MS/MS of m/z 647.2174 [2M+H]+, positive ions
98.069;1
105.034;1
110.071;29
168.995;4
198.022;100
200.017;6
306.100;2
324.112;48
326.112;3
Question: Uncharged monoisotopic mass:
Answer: 323.1052
Question: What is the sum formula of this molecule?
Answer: C13H17N5O3S
Question: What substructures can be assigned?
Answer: amide, sulfonamide, benzene ring
Question: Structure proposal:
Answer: CCn1cnnc1CNC(=O)c1cccc(S(=O)(=O)NC)c1
Question: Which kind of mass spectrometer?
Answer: Bruker timsTOF Pro 2
Question: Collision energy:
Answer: 60 eV
Question: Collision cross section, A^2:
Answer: 229.8
